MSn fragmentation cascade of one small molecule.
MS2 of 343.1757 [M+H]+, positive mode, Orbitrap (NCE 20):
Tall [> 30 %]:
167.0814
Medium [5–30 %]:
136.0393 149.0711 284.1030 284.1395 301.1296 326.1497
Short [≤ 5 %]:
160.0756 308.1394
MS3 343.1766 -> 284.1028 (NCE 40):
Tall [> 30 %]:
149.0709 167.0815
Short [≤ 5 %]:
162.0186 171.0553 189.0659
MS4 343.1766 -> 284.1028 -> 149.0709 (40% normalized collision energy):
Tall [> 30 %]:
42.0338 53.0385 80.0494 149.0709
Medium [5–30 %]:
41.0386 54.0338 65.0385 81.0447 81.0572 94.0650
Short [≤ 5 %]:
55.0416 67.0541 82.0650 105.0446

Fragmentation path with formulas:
C18H23N4O3+ -(C3H9N)-> C15H14N3O3+ -(C7H5NO2)-> C8H9N2O+
formula	C18H22N4O3
smiles	C1CC1c1cc(C(=O)Nc2ccc(OC(C)C)c(C(N)=O)c2)nn1C
